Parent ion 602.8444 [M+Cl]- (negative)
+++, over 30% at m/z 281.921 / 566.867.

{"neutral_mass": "567.8747", "formula": "C16H16Cl4N2O4S4", "precursor_ion": "C16H16Cl5N2O4S4-", "fragments": "566.867 C16H15Cl4N2O4S4-; 281.921 C8H6Cl2NO2S2-", "rdbe": "8", "class": "Benzene and substituted derivatives / Benzenesulfonamides", "smiles": "C(CNS(=O)(=O)c1cc(Cl)ccc1Cl)SSCCNS(=O)(=O)c1cc(Cl)ccc1Cl", "name": "KC7f2", "instrument": "Orbitrap ID-X", "collision_energy": "15% (normalized)"}
